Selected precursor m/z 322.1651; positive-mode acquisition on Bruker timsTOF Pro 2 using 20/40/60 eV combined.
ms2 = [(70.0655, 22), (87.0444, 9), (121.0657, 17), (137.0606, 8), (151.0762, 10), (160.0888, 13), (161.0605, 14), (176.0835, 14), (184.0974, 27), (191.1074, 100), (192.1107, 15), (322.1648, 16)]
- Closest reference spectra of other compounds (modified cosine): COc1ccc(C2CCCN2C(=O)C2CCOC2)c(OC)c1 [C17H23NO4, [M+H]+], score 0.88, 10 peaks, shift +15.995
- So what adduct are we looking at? [M+H]+
- Candidate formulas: C13H19F4N5 (+0.5 ppm), C17H23NO5 (+0.6 ppm), C12H24ClN5O3 (+3.3 ppm); 28 CHNOPSFCl formulas within 10 ppm
- Assigned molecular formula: C17H23NO5
- Substructure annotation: amide; methoxy; benzene ring; pyrrolidine
- Top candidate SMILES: COc1ccc(C2CCCN2C(=O)C2COCCO2)c(OC)c1
